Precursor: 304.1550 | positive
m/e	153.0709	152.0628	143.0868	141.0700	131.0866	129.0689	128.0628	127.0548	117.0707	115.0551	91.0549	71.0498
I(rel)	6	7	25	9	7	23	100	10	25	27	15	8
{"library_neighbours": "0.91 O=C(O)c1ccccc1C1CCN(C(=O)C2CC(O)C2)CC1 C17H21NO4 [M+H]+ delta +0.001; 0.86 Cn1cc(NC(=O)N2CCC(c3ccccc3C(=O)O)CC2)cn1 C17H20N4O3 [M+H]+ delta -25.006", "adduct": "[M+H]+", "formula": "C17H21NO4", "fragments": "143.0868 C11H11+; 141.0700 C11H9+; 128.0628 C10H8+; 127.0548 C10H7+; 117.0707 C9H9+; 115.0551 C9H7+; 91.0549 C7H7+; 71.0498 C4H7O+", "name": "2-[1-(oxolane-2-carbonyl)piperidin-4-yl]benzoic acid", "smiles": "O=C(O)c1ccccc1C1CCN(C(=O)C2CCCO2)CC1", "instrument": "Bruker timsTOF Pro 2", "collision_energy": "60 eV", "ccs": "170.6"}
